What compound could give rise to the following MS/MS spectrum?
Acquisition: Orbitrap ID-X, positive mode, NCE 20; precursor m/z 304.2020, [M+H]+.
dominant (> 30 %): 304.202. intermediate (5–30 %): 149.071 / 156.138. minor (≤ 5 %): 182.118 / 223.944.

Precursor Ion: C17H26N3O2+
Formula: C17H25N3O2
Rdbe: 7
Smiles: Cc1cncc(CNC(=O)N2CCCC3(CCOCC3)C2)c1
